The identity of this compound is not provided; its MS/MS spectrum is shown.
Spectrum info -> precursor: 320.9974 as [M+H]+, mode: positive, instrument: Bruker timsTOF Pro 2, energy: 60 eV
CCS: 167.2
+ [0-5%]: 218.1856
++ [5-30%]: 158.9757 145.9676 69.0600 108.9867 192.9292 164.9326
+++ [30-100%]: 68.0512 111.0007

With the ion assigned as [M+H]+, the free molecule has mass 320.9974 - 1.0073 = 319.9901.
Filtering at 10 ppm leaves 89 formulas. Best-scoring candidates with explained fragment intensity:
C10H10Cl2N4O2S -0.1 ppm, 91%
C9H10ClN4O3PS +0.5 ppm, 91%
C6H8ClF3N6S2 +2.7 ppm, 83%
C8H8F4N2O3S2 -3.5 ppm, 86%
Parsimony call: C10H10Cl2N4O2S (-0.1 ppm, RDBE 7) beats C9H10ClN4O3PS, which covers the fragments equally but needs more heteroatom kinds.
Consistent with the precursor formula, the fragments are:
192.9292 C6H3Cl2OS+, loss of C4H8N4O
164.9326 C5H3Cl2S+, loss of C5H8N4O2
145.9676 C6H4Cl2+, loss of C4H7N4O2S
Product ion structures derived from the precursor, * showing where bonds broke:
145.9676 *c1ccc(Cl)c(Cl)c1
Assigned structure CC(c1nnnn1C)S(=O)(=O)c1ccc(Cl)c(Cl)c1; molecular formula C10H10Cl2N4O2S.
